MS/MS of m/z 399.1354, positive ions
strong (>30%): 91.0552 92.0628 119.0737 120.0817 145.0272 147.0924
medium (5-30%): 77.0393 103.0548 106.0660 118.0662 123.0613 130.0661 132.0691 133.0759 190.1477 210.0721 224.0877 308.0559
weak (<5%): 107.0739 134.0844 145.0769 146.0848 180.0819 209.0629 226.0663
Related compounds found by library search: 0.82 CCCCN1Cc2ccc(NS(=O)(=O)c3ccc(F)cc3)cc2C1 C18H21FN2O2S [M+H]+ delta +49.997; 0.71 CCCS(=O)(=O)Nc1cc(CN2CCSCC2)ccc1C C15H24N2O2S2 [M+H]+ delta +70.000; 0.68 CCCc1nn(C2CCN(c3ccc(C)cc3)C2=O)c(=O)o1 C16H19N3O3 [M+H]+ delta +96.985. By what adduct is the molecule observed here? [M+H]+. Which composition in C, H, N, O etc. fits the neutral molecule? C19H21F3N2O2S. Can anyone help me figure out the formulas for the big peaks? 308.0559 C15H12F2NO2S+; 145.0272 C7H4F3+; 134.0844 C8H10N2+; 133.0759 C8H9N2+. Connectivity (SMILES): CCCCN1Cc2ccc(NS(=O)(=O)c3ccccc3C(F)(F)F)cc2C1. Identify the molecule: N-(2-butyl-2,3-dihydro-1H-isoindol-5-yl)-2-(trifluoromethyl)benzene-1-sulfonamide. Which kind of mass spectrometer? Bruker timsTOF Pro 2. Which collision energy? 60 eV. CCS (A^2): 195.5.
